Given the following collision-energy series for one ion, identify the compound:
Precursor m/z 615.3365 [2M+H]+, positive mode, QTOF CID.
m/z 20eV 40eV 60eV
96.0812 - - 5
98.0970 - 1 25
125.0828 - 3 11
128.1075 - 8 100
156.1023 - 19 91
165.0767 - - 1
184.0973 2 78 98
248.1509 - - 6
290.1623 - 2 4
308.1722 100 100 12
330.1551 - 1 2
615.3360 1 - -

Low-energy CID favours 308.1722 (C14H22N5O3+), whereas high-energy CID favours 128.1075 (C7H14NO+).
FRAGMENTS	308.1722 C14H22N5O3+, 184.0973 C9H14NO3+, 156.1023 C8H14NO2+, 128.1075 C7H14NO+, 125.0828 C5H9N4+, 98.0970 C6H12N+
FORMULA	C14H21N5O3
SMILES	COC1CCCCN(CC(=O)N2CCn3cnnc3C2)C1=O
